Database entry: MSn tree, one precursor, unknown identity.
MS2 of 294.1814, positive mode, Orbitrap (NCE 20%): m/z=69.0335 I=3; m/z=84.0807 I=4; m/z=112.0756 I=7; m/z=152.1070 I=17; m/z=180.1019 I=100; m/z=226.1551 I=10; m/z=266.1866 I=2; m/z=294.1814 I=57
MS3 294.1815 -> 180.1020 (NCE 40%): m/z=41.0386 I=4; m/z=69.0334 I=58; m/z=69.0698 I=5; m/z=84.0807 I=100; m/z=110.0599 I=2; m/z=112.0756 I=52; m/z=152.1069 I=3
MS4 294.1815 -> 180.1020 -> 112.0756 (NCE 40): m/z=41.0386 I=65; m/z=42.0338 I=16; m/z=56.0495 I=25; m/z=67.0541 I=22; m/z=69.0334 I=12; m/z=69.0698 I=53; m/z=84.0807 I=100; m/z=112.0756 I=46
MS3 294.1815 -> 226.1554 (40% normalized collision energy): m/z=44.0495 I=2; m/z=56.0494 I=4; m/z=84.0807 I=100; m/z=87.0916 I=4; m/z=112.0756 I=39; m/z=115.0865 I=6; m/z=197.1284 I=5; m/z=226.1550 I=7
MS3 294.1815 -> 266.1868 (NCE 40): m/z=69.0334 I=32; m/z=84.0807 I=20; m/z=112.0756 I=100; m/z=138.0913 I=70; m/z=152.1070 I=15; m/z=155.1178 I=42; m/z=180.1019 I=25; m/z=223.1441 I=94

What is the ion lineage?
C15H24N3O3+ -(C5H10N2O)-> C10H14NO2+ -(C4H4O)-> C6H10NO+
C15H24N3O3+ -(C4H4O)-> C11H20N3O2+
C15H24N3O3+ -(CO)-> C14H24N3O2+
Question: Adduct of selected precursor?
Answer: [M+H]+
Question: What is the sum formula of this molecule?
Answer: C15H23N3O3
Question: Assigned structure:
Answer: CC1C(=O)NCCN1C(=O)C1CCCN(C(=O)C2CC2)C1
